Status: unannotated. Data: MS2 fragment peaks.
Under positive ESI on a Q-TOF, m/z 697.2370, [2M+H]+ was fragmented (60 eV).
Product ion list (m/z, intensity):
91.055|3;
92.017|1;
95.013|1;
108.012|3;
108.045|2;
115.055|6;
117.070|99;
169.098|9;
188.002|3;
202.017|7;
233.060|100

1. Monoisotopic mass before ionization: 348.1144
2. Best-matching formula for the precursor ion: C34H41N4O8S2+
3. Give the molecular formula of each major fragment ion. 202.017 C7H8NO4S+, 117.070 C9H9+, 115.055 C9H7+
4. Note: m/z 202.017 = C7H8NO4S+
5. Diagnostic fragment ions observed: 91.055 = benzyl/tropylium
6. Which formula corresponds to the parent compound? C17H20N2O4S
7. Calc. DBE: 9
8. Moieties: amide; sulfonamide; benzene ring; furan
9. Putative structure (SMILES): CN(C(=O)c1coc(S(=O)(=O)N(C)C)c1)C1CCc2ccccc21
